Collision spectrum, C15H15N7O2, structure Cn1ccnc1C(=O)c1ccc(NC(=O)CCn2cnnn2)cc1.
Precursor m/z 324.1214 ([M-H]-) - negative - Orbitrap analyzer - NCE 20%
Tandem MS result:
m/z | 200.082 | 69.020 | 296.114 | 324.120
Abundance | 100 | 58 | 22 | 19
assignment | - | CHN4- | - | C15H14N7O2-
